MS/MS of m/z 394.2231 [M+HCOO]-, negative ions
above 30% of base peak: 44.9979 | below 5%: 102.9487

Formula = C20H31NO4
Smiles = CCOc1cc(C(=O)NC2CCCCC2C)cc(OCC)c1OCC
Instrument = Orbitrap ID-X
Collision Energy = 60% (normalized)
